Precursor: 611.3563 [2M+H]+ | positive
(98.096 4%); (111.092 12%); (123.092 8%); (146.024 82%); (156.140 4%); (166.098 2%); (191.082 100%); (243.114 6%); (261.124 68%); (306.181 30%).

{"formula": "C16H23N3O3", "fragments": "306.181 C16H24N3O3+; 261.124 C14H17N2O3+; 243.114 C14H15N2O2+; 191.082 C10H11N2O2+; 146.024 C8H4NO2+; 123.092 C7H11N2+; 98.096 C6H12N+", "name": "1-[3-(4-hydroxy-3,3-dimethylpyrrolidine-1-carbonyl)phenyl]-3,3-dimethylurea", "smiles": "CN(C)C(=O)Nc1cccc(C(=O)N2CC(O)C(C)(C)C2)c1", "instrument": "Bruker timsTOF Pro 2", "collision_energy": "60 eV", "ccs": "243.0"}
